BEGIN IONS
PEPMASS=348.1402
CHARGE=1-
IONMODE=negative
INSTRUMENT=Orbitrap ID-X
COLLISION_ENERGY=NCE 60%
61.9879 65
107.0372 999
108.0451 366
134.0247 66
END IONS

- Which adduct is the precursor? [M-H]-
- Exact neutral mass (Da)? 349.1478
- Candidate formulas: C22H20FNO2 (-0.9 ppm), C17H20F5NO (+2.8 ppm), C15H17F2N7O (+3.5 ppm), C19H21F2NO3 (-4.2 ppm); 28 CHNOPSFCl formulas within 5 ppm
- Provide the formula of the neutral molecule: C22H20FNO2
- Fragmentation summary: 134.0247 C7H4NO2-; 108.0451 C6H6NO-; 107.0372 C6H5NO-
- Can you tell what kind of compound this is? Benzene and substituted derivatives / Biphenyls and derivatives
- Identify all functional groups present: amide, phenol, benzene ring, aryl fluoride
- What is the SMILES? O=C(CCCc1ccc(-c2ccccc2F)cc1)Nc1ccc(O)cc1
- Annotated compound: CMPD1
